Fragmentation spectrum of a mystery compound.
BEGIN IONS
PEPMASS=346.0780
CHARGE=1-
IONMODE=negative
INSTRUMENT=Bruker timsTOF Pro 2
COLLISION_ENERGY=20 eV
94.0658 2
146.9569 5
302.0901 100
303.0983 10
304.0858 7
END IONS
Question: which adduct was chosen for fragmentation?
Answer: [M-H]-
Question: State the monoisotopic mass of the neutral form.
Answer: 347.0861
Question: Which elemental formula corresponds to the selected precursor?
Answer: C14H20NO5S2-
Question: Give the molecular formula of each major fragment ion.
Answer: 302.0901 C13H20NO3S2-; 146.9569 C4H3O2S2-
Question: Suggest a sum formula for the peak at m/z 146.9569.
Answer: C4H3O2S2-
Question: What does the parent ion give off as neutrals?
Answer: CO2 (carbon dioxide) to 302.0901
Question: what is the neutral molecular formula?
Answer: C14H21NO5S2
Question: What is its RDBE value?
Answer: 5
Question: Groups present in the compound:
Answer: carboxylic acid, sulfonamide, piperidine, thiophene
Question: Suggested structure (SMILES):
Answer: CC(C)OC1CCN(S(=O)(=O)c2csc(C(=O)O)c2)C(C)C1
